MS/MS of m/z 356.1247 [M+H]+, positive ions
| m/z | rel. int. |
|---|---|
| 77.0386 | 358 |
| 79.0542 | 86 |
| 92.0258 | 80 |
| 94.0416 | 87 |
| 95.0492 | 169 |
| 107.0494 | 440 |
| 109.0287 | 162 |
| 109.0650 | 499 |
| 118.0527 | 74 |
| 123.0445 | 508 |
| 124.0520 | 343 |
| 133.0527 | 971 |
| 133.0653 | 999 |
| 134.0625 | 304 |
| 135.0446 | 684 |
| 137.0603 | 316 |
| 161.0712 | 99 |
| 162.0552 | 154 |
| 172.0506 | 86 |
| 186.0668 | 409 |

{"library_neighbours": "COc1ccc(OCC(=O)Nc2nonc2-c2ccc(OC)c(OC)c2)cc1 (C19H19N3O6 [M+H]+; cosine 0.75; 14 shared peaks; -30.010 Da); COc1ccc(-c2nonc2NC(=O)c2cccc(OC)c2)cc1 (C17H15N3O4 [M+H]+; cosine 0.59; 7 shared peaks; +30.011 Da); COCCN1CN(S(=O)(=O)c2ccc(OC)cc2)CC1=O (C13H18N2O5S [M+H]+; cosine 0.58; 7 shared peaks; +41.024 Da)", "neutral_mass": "355.1168", "formula": "C18H17N3O5", "fragments": "186.0668 C10H8N3O+, 137.0603 C8H9O2+, 135.0446 C8H7O2+, 133.0527 C8H7NO+, 123.0445 C7H7O2+, 109.0650 C7H9O+, 107.0494 C7H7O+, 77.0386 C6H5+", "groups": "amide; methoxy; benzene ring", "name": "2-(4-methoxyphenoxy)-N-[4-(4-methoxyphenyl)-1,2,5-oxadiazol-3-yl]acetamide", "smiles": "COc1ccc(OCC(=O)Nc2nonc2-c2ccc(OC)cc2)cc1", "instrument": "Bruker timsTOF Pro 2", "collision_energy": "40 eV", "ccs": "181.8"}
